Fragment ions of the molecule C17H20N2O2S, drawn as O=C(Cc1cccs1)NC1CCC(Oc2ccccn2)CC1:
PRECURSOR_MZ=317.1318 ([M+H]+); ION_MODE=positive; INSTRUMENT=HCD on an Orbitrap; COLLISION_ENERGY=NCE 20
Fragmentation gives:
+++ [> 30 %]:
222.095 [C12H16NOS+]
++ [5–30 %]:
96.044 [C5H6NO+]; 142.032 [C6H8NOS+]
